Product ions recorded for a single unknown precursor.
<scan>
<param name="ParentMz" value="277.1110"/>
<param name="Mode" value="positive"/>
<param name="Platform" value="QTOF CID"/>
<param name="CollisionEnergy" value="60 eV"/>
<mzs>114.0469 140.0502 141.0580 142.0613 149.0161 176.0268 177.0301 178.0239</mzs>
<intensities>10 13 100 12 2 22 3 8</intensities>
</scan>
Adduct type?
[M+H]+
Give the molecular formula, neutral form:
C15H17ClN2O
Annotation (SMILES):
OC1CCN(Cc2cc(Cl)cc3cccnc23)CC1
Common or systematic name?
1-[(6-chloroquinolin-8-yl)methyl]piperidin-4-ol
